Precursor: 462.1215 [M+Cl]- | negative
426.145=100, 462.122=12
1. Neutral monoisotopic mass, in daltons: 427.1517
2. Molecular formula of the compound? C18H23F6N3S
3. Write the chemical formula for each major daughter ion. 426.145 C18H22F6N3S-
4. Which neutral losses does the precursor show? ClH (hydrogen chloride) to 426.145
5. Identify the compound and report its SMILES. CN(C)C1CCCCC1NC(=S)NCc1cc(C(F)(F)F)cc(C(F)(F)F)c1
6. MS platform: Orbitrap ID-X
7. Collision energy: 20% (normalized)
